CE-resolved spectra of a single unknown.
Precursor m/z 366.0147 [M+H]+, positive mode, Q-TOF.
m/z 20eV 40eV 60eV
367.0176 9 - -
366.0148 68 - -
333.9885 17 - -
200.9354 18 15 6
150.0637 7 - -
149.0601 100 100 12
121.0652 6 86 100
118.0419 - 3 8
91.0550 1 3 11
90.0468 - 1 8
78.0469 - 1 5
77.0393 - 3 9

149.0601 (C9H9O2+) rules the low-energy spectrum, and 121.0652 (C8H9O+) rules the high-energy one.
Q: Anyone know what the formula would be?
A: C16H13BrFNO3
Q: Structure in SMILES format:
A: COC(=O)c1ccc(CNC(=O)c2ccc(F)cc2Br)cc1
